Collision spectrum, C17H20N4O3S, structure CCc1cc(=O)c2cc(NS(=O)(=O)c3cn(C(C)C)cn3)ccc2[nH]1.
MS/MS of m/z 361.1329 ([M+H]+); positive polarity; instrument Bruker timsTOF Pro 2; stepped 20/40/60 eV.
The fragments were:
s 30-100%: 188.095; 361.134 | m 5-30%: 145.077; 161.083; 187.087 | w 0-5%: 146.061; 159.092; 160.100
